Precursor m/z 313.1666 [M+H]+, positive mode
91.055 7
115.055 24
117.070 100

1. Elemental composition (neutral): C17H20N4O2
2. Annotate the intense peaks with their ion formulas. 117.070 C9H9+, 115.055 C9H7+, 91.055 C7H7+
3. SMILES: Cn1cnnc1C1CN(C(=O)C2(c3ccccc3)CC2)CCO1
4. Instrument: Bruker timsTOF Pro 2
5. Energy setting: 40 eV
6. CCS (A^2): 169.2
